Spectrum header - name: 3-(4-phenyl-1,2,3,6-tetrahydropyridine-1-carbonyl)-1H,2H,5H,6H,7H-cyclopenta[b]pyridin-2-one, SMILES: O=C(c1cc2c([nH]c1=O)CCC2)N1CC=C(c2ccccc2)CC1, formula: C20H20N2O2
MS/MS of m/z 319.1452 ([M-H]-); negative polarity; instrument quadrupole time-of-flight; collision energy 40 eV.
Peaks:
106.067 (2), 132.046 (43), 133.054 (27), 134.062 (100), 158.097 (3), 159.056 (12), 160.052 (2), 162.054 (5), 301.138 (8), 319.144 (39)
Collision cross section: 187.6
